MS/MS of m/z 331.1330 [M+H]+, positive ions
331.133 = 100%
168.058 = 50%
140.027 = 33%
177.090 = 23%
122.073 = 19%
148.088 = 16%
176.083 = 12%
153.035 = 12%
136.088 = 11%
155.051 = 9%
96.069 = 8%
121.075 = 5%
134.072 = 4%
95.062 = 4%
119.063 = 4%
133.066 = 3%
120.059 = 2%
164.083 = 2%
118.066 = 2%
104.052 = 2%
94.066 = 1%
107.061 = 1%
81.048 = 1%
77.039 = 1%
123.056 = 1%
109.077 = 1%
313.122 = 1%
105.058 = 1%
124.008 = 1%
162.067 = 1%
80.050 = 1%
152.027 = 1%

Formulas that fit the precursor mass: C22H18O3 (+0.4 ppm), C12H16F2N6O3 (+1.6 ppm), C17H19ClN4O (+3.0 ppm), C12H25ClFN2O3P (-5.5 ppm); 64 CHNOPSFCl formulas within 10 ppm
Based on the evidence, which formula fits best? C17H19ClN4O
Note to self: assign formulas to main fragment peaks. 168.058 C9H11ClN+, 148.088 C8H10N3+, 140.027 C7H7ClN+
Which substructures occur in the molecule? aniline nitrogen; benzene ring; pyrazole; aryl chloride
Annotated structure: CCc1ccc(NCc2cc(-c3cnn(C)c3C)no2)cc1Cl
Instrument: Bruker timsTOF Pro 2
Which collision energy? 20/40/60 eV combined
Collision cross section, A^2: 188.7
